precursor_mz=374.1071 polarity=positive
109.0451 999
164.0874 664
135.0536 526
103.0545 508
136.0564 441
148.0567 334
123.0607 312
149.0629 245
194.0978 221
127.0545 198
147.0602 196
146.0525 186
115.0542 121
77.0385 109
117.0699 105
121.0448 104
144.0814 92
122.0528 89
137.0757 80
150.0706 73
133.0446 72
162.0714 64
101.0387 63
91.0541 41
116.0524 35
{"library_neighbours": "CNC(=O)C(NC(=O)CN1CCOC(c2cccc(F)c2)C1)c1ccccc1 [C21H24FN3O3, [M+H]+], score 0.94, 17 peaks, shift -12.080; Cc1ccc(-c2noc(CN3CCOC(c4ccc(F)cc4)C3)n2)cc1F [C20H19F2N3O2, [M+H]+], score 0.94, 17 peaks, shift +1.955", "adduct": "[M+H]+", "formula": "C19H17ClFN3O2", "smiles": "Fc1cccc(C2CN(Cc3nc(-c4cccc(Cl)c4)no3)CCO2)c1", "instrument": "Bruker timsTOF Pro 2", "collision_energy": "60 eV", "ccs": "194.5"}
